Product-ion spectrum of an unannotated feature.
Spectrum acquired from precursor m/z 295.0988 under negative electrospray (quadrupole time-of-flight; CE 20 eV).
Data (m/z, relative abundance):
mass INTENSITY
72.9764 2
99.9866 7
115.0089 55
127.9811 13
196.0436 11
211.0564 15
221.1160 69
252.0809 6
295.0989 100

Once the [M-H]- adduct is accounted for, M = 295.0988 + 1.0073 = 296.1061 Da.
Exam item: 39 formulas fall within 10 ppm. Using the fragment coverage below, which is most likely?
C11H16N6O2S +1.8 ppm, 100%
C8H17FN6O3S -2.1 ppm, 100%
C10H18ClFN4O3 +3.1 ppm, 89%
C9H21N4O3PS -3.8 ppm, 100%
C10H21ClN4O2S -4.4 ppm, 94%
Candidate C11H16N6O2S preferred (+1.8 ppm, RDBE 7); candidates such as C8H17FN6O3S achieve the same coverage only with more heteroatom kinds.
MS2 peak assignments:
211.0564 C9H11N2O2S-, loss of C2H4N4
196.0436 C9H10NO2S-, loss of C2H5N5
115.0089 C2H3N4S-, loss of C9H12N2O2
With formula C11H16N6O2S, the structure that explains the spectrum is Cn1nnnc1SCC(=O)Nc1cc(C(C)(C)C)no1.
